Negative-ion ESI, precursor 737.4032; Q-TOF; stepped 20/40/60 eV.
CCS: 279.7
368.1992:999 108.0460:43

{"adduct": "[2M-H]-", "neutral_mass": "369.2052", "formula": "C21H27N3O3", "fragments": "368.1992 C21H26N3O3-, 108.0460 C6H6NO-", "smiles": "Cc1cc(=O)[nH]cc1C(=O)NCC1(NC(C)c2ccccc2)CCOCC1", "name": "4-methyl-6-oxo-N-({4-[(1-phenylethyl)amino]oxan-4-yl}methyl)-1,6-dihydropyridine-3-carboxamide"}
